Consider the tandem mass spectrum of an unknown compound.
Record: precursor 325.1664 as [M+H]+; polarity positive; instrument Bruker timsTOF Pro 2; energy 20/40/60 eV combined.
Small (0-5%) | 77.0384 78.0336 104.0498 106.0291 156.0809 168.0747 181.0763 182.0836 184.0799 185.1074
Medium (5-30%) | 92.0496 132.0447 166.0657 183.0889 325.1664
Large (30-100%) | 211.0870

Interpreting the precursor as [M+H]+ gives M = 325.1664 - 1.0073, i.e. 324.1591 Da.
Candidates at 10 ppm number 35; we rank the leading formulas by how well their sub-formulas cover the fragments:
C18H20N4O2 +1.5 ppm, 97%
C11H17FN10O +6.3 ppm, 93%
C13H21ClN8 +4.2 ppm, 84%
C9H22FN8O2P +1.2 ppm, 83%
C10H24N6O4S +3.5 ppm, 70%
Assigned: C18H20N4O2; ppm error +1.5; rings + double bonds 11.
The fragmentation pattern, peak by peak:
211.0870 C13H11N2O+, loss of C5H10N2O
185.1074 C12H13N2+, loss of C6H8N2O2
182.0836 C12H10N2+, loss of C6H11N2O2
181.0763 C12H9N2+, loss of C6H12N2O2
166.0657 C12H8N+, loss of C6H13N3O2
132.0447 C8H6NO+, loss of C10H15N3O
92.0496 C6H6N+, loss of C12H15N3O2
77.0384 C6H5+, loss of C12H16N4O2; phenyl
Substructure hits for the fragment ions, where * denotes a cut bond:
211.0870 *C(=O)c1ccccc1NCc1cccnc1
185.1074 *c1ccccc1NCc1cccnc1
182.0836 *c1ccccc1NCc1cccnc1
181.0763 *c1ccccc1NCc1cccnc1
The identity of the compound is c1cccc(C(=O)NC2CCN(C)C2=O)c1NCc1cccnc1, formula C18H20N4O2.
